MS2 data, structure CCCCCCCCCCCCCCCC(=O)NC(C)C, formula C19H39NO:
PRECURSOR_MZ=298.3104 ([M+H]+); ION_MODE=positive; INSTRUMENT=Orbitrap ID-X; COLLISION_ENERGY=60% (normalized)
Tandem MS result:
256.2646 25 C16H34NO+
102.0910 35 C5H12NO+
88.0753 83 C4H10NO+
74.0597 30 C3H8NO+
57.0696 100 C4H9+
55.0539 24 C4H7+
43.0540 52 C3H7+
41.0384 24 C3H5+
